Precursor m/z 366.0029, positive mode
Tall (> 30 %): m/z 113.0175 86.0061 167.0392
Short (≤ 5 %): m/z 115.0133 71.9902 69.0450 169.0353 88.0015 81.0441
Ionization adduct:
[M+H]+
Based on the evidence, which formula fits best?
C13H12BrN5OS
The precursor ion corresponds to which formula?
C13H13BrN5OS+
Top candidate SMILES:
Cc1cn2nc(NCC(=O)Nc3ccc(Br)cc3)sc2n1
MS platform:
Bruker timsTOF Pro 2
Collision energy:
60 eV
CCS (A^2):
184.5
